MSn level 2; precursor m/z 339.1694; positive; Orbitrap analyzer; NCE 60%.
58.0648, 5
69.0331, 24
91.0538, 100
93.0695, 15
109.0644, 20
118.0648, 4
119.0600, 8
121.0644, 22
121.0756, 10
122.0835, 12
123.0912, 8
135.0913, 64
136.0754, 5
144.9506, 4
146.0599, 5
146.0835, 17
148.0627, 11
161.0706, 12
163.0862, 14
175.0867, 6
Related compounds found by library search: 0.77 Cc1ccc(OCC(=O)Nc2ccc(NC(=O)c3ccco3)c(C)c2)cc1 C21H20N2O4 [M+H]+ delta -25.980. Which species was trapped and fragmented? [M+H]+. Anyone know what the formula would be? C20H22N2O3. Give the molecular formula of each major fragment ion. 163.0862 C9H11N2O+; 146.0835 C9H10N2+; 135.0913 C8H11N2+; 121.0644 C8H9O+; 109.0644 C7H9O+; 93.0695 C7H9+; 91.0538 C7H7+; 69.0331 C4H5O+. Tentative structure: Cc1cccc(OCC(=O)Nc2cccc(NC(=O)C3CC3)c2C)c1. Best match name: N-(2-methyl-3-{[(3-methylphenoxy)acetyl]amino}phenyl)cyclopropanecarboxamide.
